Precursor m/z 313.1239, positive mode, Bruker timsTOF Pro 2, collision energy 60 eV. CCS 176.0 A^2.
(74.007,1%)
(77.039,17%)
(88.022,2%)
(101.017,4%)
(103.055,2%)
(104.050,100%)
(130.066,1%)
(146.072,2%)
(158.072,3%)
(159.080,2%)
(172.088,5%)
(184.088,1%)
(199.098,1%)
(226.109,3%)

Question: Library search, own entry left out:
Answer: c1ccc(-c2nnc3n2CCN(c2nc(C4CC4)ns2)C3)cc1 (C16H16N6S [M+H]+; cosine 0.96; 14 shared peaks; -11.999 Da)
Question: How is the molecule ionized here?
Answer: [M+H]+
Question: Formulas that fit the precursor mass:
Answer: C10H20N2O9 (-0.8 ppm), C15H16N6S (+2.9 ppm), C22H16O2 (+5.1 ppm), C14H20N2O4S (+7.2 ppm), C12H22FO6P (+9.0 ppm); 48 CHNOPSFCl formulas within 10 ppm
Question: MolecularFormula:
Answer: C15H16N6S
Question: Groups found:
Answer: benzene ring
Question: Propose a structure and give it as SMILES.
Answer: n1sc(N2CCn3c(nnc3-c3ccccc3)C2)nc1CC
